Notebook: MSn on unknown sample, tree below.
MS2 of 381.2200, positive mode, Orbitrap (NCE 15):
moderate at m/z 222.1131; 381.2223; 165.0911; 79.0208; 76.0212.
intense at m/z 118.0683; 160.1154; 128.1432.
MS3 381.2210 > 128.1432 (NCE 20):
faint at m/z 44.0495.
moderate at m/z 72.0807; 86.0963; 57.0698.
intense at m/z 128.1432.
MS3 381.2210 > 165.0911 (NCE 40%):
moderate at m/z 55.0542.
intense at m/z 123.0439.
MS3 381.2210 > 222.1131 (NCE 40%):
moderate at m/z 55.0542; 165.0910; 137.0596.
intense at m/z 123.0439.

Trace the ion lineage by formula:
C20H33N2O3S+ -(C12H15NO3S)-> C8H18N+
C20H33N2O3S+ -(C10H20N2OS)-> C10H13O2+
C20H33N2O3S+ -(C8H17NS)-> C12H16NO3+
Question: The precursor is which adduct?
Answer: [M+H]+
Question: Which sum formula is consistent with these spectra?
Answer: C20H32N2O3S
Question: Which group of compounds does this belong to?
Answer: Organoheterocyclic compounds > Coumarans
Question: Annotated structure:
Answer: c1cc2c(c(OC(=O)N(C)SN(CCCC)CCCC)c1)OC(C)(C)C2
Question: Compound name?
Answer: Carbosulfan
